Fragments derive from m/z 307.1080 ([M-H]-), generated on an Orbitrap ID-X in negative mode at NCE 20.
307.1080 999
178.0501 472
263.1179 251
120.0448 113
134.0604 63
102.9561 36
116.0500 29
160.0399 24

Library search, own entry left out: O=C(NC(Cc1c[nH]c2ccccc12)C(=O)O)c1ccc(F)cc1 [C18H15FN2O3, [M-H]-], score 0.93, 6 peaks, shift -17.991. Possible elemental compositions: C6H16F4N8S (-0.6 ppm), C8H14F2N8O3 (-1.4 ppm), C18H16N2O3 (-2.6 ppm); 22 CHNOPSFCl formulas within 5 ppm. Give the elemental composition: C18H16N2O3. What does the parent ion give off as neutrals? CO2 (carbon dioxide) to 263.1179. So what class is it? Benzenoids / Benzene and substituted derivatives. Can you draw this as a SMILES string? C(Cc1c[nH]c2ccccc12)(NC(=O)c1ccccc1)C(=O)O. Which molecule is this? N-benzoyltryptophan.
